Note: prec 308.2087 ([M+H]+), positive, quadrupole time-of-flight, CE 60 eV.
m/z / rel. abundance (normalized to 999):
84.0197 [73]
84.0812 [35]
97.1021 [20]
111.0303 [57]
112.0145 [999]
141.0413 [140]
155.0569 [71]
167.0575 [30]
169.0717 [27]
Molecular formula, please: C15H25N5O2. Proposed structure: C(C1CCCCC1)N1CCCN(C(=O)c2nc(=O)[nH][nH]2)CC1.
